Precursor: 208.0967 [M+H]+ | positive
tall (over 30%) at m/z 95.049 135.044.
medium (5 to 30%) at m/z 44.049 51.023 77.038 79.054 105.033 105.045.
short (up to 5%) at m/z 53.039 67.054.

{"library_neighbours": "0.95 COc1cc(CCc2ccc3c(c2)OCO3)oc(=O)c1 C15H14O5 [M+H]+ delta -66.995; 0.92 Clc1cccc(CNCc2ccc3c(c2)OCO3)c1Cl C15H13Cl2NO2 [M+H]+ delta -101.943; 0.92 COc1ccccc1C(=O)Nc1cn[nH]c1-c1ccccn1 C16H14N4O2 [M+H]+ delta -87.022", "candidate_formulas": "C9H15F2NS (+0.5 ppm), C11H13NO3 (-0.6 ppm), C6H14ClN5O (+3.6 ppm), C5H14N5O2P (+4.4 ppm)", "formula": "C11H13NO3", "fragments": "135.044 C8H7O2+; 105.033 C7H5O+; 95.049 C6H7O+; 79.054 C6H7+; 77.038 C6H5+", "diagnostic_ions": "135.044 = methylenedioxybenzyl or methoxybenzoyl; 77.038 = phenyl", "class": "Organoheterocyclic compounds > Benzodioxoles", "smiles": "CC(=O)N(C)Cc1ccc2c(c1)OCO2", "instrument": "Orbitrap ID-X", "collision_energy": "NCE 60"}
